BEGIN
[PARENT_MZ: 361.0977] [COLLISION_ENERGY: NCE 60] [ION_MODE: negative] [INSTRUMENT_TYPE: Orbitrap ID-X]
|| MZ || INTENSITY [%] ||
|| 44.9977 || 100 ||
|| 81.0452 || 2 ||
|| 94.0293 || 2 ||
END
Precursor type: [M+HCOO]-
State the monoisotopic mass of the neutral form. 316.0994
Which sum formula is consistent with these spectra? C15H16N4O2S
Propose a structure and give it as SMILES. Cn1nccc1-c1ccc(CNC(=O)NCc2cccs2)o1
